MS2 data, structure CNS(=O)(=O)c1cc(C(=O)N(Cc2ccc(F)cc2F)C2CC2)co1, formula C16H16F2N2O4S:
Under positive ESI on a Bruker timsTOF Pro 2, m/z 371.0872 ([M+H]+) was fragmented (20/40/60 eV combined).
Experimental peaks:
**tall** 127.036 [C7H5F2+]
**medium** 188.002 [C6H6NO4S+]
**short** 221.042	101.020	107.030
